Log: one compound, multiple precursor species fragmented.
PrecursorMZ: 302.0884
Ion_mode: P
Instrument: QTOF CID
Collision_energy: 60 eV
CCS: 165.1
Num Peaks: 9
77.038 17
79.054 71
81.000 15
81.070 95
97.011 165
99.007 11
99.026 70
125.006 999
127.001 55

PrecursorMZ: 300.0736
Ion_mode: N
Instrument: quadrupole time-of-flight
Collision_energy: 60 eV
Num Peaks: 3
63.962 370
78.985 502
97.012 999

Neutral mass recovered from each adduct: 301.0811 from 302.0884 as [M+H]+; 301.0809 from 300.0736 as [M-H]-.
Best-fit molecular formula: C13H19NO3S2. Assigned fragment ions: from the [M+H]+ precursor, 125.006 C6H5OS+; 99.026 C5H7S+; 97.011 C5H5S+; 81.070 C6H9+; 79.054 C6H7+. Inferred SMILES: Cc1ccc(C(=O)NC2CCCC(S(C)(=O)=O)C2)s1.
